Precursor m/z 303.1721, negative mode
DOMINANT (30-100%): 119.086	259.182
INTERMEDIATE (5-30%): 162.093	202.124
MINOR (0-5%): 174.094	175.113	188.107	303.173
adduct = [M-H]-
formula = C17H24N2O3
fragments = 259.182 C16H23N2O-; 202.124 C13H16NO-; 188.107 C12H14NO-; 162.093 C10H12NO-; 119.086 C9H11-
name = 2-{4-[4-(propan-2-yl)benzoyl]-1,4-diazepan-1-yl}acetic acid
smiles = CC(C)c1ccc(C(=O)N2CCCN(CC(=O)O)CC2)cc1
instrument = Bruker timsTOF Pro 2
collision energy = 40 eV
ccs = 184.3
